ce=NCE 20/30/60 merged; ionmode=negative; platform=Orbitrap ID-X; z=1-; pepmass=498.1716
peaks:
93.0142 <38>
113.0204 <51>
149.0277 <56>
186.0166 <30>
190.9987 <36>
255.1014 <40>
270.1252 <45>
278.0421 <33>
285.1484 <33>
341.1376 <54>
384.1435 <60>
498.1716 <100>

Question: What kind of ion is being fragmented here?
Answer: [M-H]-
Question: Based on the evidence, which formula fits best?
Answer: C27H27F2NO6
Question: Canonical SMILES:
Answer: CCOCc1cc(OC)c(-c2ccc(CC(NC(=O)c3c(F)cccc3F)C(=O)O)cc2)c(OC)c1
Question: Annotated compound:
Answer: Firategrast
